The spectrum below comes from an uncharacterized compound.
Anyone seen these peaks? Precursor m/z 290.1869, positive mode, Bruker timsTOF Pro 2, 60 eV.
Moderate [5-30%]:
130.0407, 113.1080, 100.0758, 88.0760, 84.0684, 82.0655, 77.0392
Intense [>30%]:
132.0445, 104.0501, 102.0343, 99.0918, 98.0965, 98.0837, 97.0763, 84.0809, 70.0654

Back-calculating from [M+H]+, 290.1869 - 1.0073 yields a neutral mass of 289.1796 Da.
My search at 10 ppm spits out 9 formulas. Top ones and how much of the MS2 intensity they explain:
C9H23N9S -0.3 ppm, 70%
C16H23N3O2 +2.1 ppm, 100%
C11H24ClN7 +5.0 ppm, 66%
C9H20FN9O +7.4 ppm, 70%
We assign C16H23N3O2, which fits the MS/MS peaks best (+2.1 ppm; RDBE = 7).
Product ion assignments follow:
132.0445 C8H6NO+, loss of C8H18N2O
102.0343 C7H4N+, loss of C9H20N2O2
99.0918 C5H11N2+, loss of C11H13NO2
97.0763 C5H9N2+, loss of C11H15NO2
70.0654 C4H8N+, loss of C12H16N2O2
Each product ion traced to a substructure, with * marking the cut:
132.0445 *COc1ccc(C#N)cc1
102.0343 *c1ccc(C#N)cc1
Confirmed: N#Cc1ccc(OCCCN2CCN(CCO)CC2)cc1 (C16H23N3O2).
